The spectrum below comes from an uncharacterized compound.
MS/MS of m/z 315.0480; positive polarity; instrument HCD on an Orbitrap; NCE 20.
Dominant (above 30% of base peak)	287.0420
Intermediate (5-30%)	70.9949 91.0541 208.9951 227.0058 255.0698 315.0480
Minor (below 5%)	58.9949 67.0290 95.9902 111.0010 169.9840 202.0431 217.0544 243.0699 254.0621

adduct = [M+H]+
formula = C13H10N6S2
smiles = Cc1nnsc1-c1nn2c(Cc3ccccc3)nnc2s1
